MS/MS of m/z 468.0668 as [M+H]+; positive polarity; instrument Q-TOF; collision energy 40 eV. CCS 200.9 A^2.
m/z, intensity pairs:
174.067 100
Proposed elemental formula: C19H19Cl2N5O3S
Resolved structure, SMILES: Cc1cc(C)n2ncc(C(=O)N3CCN(S(=O)(=O)c4c(Cl)cccc4Cl)CC3)c2n1
